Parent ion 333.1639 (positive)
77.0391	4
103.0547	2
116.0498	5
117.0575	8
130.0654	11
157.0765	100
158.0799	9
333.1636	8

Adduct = [M+H]+
Candidate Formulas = C14H27ClF2O4 (+0.1 ppm), C18H24N2O2S (+2.3 ppm), C17H26ClFO3 (+3.5 ppm), C19H25O3P (+7.5 ppm), C10H23ClF2N6O2 (+8.2 ppm); 53 CHNOPSFCl formulas within 10 ppm
Formula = C18H24N2O2S
Fragments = 157.0765 C10H9N2+; 77.0391 C6H5+
Smiles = O=S(=O)(CCCC1CCCC1)Cc1ccn(-c2ccccc2)n1
Instrument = Bruker timsTOF Pro 2
Collision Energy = 20/40/60 eV combined
Ccs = 188.8
